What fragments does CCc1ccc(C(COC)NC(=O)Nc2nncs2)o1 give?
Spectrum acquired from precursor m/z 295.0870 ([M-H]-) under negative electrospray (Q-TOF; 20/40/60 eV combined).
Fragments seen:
dominant [>30%]	99.9979 [C2H2N3S-]
intermediate [5-30%]	204.0783	236.1039	263.0618 [C11H11N4O2S-]
minor [<5%]	72.9870	168.1035 [C9H14NO2-]	295.0876 [C12H15N4O3S-]
